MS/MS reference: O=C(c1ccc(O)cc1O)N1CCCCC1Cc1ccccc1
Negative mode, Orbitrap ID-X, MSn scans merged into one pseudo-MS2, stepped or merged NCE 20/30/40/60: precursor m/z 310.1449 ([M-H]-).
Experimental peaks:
30-100%	135.0087 [C7H3O3-], 91.0189 [C6H3O-]
5-30%	65.0032 [C4HO-], 41.0031 [C2HO-], 310.1438 [C19H20NO3-]
0-5%	49.0082, 63.0240 [C5H3-]
